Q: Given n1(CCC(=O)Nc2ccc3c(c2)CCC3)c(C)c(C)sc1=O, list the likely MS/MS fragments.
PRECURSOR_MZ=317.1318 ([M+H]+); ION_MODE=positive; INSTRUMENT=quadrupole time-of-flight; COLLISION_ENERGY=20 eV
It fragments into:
tall, over 30%: 184.043 | medium, 5 to 30%: 130.033,142.033,186.041,188.108 | short, up to 5%: 170.097
CCS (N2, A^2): 177.4
